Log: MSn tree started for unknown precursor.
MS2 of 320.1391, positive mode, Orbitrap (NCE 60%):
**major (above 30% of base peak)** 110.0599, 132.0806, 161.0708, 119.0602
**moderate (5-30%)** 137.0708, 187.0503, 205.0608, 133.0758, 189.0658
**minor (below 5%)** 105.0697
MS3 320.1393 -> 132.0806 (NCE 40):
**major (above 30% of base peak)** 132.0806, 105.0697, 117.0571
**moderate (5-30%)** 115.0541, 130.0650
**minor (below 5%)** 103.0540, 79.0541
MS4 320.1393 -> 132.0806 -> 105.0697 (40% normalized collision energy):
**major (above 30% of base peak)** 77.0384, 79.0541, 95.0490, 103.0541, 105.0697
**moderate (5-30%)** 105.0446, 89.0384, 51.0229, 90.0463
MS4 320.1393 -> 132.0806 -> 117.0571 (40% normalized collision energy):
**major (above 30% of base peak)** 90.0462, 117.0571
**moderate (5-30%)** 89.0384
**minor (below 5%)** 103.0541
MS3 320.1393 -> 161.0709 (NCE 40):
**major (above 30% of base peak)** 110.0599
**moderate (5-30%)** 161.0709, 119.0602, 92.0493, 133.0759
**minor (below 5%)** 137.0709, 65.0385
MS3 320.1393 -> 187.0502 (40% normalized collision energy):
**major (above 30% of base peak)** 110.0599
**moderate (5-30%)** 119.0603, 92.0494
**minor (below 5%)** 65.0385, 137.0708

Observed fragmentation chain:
C19H18N3O2+ -(C10H8N2O2)-> C9H10N+ -(CHN)-> C8H9+
C19H18N3O2+ -(C10H8N2O2)-> C9H10N+ -(CH3)-> C8H7N+
C19H18N3O2+ -(C10H9NO)-> C9H9N2O+
C19H18N3O2+ -(C9H11N)-> C10H7N2O2+
Q: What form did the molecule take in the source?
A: [M+H]+
Q: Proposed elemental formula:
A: C19H17N3O2
Q: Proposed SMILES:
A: Cc1ccc2ncc(C(=O)N3CCc4ccccc4C3)c(=O)n2c1
